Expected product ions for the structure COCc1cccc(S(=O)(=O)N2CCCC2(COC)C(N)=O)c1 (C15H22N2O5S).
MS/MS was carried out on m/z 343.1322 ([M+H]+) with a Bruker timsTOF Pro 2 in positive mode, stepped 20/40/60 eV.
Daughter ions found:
m/z        Height     Annotation
================================
298.111    100        C14H20NO4S+
89.039     71         C7H5+
112.076    40         C6H10NO+
121.065    31         C8H9O+
141.103    19         C7H13N2O+
109.076    17         C6H9N2+
80.050     14         C5H6N+
114.092    14         C6H12NO+
91.055     11         C7H7+
98.060     10         C5H8NO+
139.087    9          C7H11N2O+
81.045     8          C4H5N2+
300.109    7
82.065     6          C5H8N+
311.107    5          C14H19N2O4S+
77.039     5          C6H5+
84.081     4          C5H10N+
CCS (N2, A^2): 174.9
